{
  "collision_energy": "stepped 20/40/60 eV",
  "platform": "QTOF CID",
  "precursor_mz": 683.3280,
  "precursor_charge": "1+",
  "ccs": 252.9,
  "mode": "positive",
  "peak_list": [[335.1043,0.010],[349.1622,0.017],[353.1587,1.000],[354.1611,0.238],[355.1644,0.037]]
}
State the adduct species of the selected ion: [2M+Na]+. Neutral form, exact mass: 330.1692. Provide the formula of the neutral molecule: C17H22N4O3.
